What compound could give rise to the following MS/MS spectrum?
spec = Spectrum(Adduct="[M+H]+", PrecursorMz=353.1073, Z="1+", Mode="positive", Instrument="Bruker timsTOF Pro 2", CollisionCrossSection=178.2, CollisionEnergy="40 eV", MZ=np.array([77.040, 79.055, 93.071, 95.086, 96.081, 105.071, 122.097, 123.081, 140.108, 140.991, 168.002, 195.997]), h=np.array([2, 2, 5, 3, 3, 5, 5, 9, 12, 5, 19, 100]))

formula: C17H18ClFN2O3
smiles: O=C(NC1CC(O)C12CCOCC2)c1[nH]c2ccc(F)cc2c1Cl
name: 3-chloro-5-fluoro-N-[(1R,3R)-3-hydroxy-7-oxaspiro[3.5]nonan-1-yl]-1H-indole-2-carboxamide
